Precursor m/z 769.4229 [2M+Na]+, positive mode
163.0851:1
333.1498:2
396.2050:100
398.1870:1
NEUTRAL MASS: 373.2166
FORMULA: C21H28FN3O2
PRECURSOR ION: C42H56F2N6NaO4+
SMILES: C(=O)(CN1CC2(CCCC2)c2c(F)cccc21)N1CCCC(NC(C)=O)C1
NAME: N-[1-(2-{4'-fluoro-1',2'-dihydrospiro[cyclopentane-1,3'-indol]-1'-yl}acetyl)piperidin-3-yl]acetamide
INSTRUMENT: Bruker timsTOF Pro 2
COLLISION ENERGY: 60 eV
CCS: 263.7
